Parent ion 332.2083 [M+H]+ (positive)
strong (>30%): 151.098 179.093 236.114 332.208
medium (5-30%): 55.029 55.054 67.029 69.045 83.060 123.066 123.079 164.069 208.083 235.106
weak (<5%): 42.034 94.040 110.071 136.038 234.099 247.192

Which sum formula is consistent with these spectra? C17H25N5O2
Report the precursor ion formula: C17H26N5O2+
For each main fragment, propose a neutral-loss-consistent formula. 236.114 C10H14N5O2+, 235.106 C10H13N5O2+, 208.083 C8H10N5O2+, 179.093 C8H11N4O+, 164.069 C7H8N4O+, 151.098 C7H11N4+, 136.038 C5H4N4O+, 55.054 C4H7+
Annotated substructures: imidazole; pyrimidine
What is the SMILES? CC1CCC(N2CCCn3c2nc2c3c(=O)n(C)c(=O)n2C)CC1
Instrument: Orbitrap ID-X, MSn scans merged into one pseudo-MS2
CE: merged NCE 20/40/60
